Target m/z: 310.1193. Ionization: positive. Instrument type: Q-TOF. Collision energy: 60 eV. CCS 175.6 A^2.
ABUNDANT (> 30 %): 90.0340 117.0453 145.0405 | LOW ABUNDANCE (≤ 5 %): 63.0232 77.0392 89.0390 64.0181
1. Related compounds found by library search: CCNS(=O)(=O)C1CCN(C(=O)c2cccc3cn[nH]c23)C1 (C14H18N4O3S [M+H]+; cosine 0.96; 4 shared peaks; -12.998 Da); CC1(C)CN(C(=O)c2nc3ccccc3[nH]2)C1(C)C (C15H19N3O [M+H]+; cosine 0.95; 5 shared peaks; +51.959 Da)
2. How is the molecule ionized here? [M+H]+
3. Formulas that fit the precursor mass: C17H15N3O3 (+2.2 ppm), C9H16F5N3O3 (+2.7 ppm), C12H15F4N3O2 (+6.4 ppm), C14H19N3O3S (-8.7 ppm); 40 CHNOPSFCl formulas within 10 ppm
4. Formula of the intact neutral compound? C17H15N3O3
5. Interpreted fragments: 145.0405 C8H5N2O+; 117.0453 C7H5N2+; 90.0340 C6H4N+
6. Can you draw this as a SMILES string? O=C(O)CCc1ccc(NC(=O)c2cccc3cn[nH]c23)cc1
